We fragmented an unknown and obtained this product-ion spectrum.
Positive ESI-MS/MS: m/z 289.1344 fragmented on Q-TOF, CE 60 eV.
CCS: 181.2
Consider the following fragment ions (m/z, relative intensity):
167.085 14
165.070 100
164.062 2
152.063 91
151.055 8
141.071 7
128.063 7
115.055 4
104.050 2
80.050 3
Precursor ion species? [M+H]+
What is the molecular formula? C19H16N2O
Please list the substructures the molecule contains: amide, benzene ring, pyridine
SMILES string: O=C(NC(c1ccccc1)c1ccccc1)c1ccncc1
